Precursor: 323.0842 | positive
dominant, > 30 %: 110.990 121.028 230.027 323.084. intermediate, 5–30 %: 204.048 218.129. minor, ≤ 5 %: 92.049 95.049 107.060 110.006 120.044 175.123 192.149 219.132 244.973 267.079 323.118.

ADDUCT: [M+H]+
FORMULA: C18H14N2O2S
FRAGMENTS: 230.027 C12H8NO2S+, 204.048 C11H10NOS+, 110.990 C5H3OS+
SMILES: O=C(Nc1ccccc1)c1ccc(NC(=O)c2cccs2)cc1
INSTRUMENT: Orbitrap ID-X
COLLISION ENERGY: NCE 20/30/60 merged
